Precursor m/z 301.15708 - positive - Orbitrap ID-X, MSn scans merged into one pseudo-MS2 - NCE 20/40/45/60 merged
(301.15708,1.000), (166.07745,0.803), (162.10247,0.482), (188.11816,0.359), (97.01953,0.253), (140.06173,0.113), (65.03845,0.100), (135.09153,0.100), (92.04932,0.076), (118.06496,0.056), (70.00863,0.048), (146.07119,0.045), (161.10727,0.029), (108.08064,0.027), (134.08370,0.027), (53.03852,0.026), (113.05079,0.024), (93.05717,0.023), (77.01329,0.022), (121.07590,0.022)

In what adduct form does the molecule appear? [M+H]+. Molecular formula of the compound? C15H17FN6. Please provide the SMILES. Fc1cncnc1N1CCN(c2cc(C3CC3)ncn2)CC1.
